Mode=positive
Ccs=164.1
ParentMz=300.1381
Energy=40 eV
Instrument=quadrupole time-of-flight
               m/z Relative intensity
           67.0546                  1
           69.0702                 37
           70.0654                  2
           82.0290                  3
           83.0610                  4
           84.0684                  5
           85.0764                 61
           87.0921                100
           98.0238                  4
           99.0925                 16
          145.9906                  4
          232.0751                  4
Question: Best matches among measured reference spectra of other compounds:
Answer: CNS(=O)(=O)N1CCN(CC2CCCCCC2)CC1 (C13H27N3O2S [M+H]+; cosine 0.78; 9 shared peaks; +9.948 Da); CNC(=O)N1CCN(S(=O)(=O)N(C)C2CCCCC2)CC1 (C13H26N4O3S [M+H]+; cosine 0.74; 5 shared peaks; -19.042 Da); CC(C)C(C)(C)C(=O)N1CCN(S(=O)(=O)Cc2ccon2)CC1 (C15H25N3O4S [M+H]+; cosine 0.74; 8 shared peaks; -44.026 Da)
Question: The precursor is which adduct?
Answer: [M+H]+
Question: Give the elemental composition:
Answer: C13H21N3O3S
Question: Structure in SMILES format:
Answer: CC(C)=CCN1CCN(S(=O)(=O)Cc2ccon2)CC1
